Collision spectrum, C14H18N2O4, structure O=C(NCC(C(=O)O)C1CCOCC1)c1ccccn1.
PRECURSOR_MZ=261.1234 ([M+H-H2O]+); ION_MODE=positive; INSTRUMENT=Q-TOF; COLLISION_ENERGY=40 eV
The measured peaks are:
strong (>30%): 78.0345 [C5H4N+] 91.0542 [C7H7+] 95.0495 [C6H7O+] 106.0283 [C6H4NO+]
medium (5-30%): 79.0550 [C6H7+] 135.0533 [C7H7N2O+] 178.0534
weak (<5%): 95.0848 [C7H11+]
Collision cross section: 159.1
